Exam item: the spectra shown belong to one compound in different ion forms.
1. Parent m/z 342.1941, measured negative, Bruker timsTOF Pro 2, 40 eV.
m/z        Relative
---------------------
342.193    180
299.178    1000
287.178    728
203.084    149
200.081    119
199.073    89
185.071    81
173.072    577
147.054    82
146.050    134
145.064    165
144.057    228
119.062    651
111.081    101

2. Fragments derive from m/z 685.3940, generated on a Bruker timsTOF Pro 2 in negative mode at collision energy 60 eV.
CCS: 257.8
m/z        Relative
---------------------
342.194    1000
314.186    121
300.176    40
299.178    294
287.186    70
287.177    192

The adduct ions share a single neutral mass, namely 343.2014 from 342.1941 as [M-H]-, 343.2006 from 685.3940 as [2M-H]-.
FORMULA	C18H25N5O2
FRAGMENTS	from the [M-H]- precursor, 144.057 C8H6N3-; 111.081 C7H11O-
SMILES	CC(OC1CCCCCC1)C(=O)Nc1ccc(Cc2nnn[nH]2)cc1
